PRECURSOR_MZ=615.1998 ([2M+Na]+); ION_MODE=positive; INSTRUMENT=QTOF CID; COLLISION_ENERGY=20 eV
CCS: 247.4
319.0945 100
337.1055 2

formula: C18H16O4
fragments: 319.0945 C18H16NaO4+
